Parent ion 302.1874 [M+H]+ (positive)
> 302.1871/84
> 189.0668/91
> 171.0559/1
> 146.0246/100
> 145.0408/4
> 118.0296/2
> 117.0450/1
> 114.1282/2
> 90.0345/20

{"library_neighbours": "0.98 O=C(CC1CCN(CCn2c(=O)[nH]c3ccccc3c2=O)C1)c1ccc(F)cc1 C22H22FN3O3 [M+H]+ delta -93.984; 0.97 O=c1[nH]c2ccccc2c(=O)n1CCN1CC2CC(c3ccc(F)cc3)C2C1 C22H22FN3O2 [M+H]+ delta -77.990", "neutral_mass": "301.1790", "candidate_formulas": "C14H24FN3O3 (-0.2 ppm), C17H23N3O2 (+3.6 ppm), C10H20FN9O (+8.8 ppm), C14H24F5N (-9.2 ppm); 17 CHNOPSFCl formulas within 10 ppm", "formula": "C17H23N3O2", "fragments": "189.0668 C10H9N2O2+; 145.0408 C8H5N2O+", "groups": "alcohol, benzene ring, pyrimidine", "smiles": "CC1CCCCN(c2nc3ccccc3c(=O)n2CCO)C1", "instrument": "Bruker timsTOF Pro 2", "collision_energy": "20/40/60 eV combined"}
